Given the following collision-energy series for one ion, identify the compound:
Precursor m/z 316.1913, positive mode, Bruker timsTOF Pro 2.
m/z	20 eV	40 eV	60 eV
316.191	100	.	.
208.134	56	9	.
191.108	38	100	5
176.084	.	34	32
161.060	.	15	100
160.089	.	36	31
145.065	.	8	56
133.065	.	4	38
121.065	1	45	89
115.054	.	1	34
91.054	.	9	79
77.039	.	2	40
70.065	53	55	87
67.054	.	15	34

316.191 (C19H26NO3+) rules the low-energy spectrum, and 161.060 (C10H9O2+) rules the high-energy one.
{"adduct": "[M+H]+", "fragments": "208.134 C12H18NO2+, 191.108 C12H15O2+, 176.084 C11H12O2+, 161.060 C10H9O2+, 160.089 C11H12O+, 145.065 C10H9O+, 133.065 C9H9O+, 121.065 C8H9O+", "formula": "C19H25NO3", "name": "2-(cyclopent-2-en-1-yl)-1-[2-(2,5-dimethoxyphenyl)pyrrolidin-1-yl]ethan-1-one", "smiles": "COc1ccc(OC)c(C2CCCN2C(=O)CC2C=CCC2)c1"}
